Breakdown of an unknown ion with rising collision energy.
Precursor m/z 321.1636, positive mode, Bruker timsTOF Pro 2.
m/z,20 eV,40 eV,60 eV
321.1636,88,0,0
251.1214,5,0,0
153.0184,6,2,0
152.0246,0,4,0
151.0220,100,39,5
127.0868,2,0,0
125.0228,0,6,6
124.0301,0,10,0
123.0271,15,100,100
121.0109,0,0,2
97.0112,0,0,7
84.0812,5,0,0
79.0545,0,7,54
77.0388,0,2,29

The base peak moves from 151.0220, C8H7OS+, at the lowest energy to 123.0271, C7H7S+, at the highest.
Which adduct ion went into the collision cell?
[M+H]+
Write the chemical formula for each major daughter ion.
151.0220 C8H7OS+, 123.0271 C7H7S+
Composition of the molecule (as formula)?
C17H24N2O2S
Structure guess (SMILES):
CC(C)C(=O)NC1CCN(C(=O)c2sccc2C2CC2)CC1
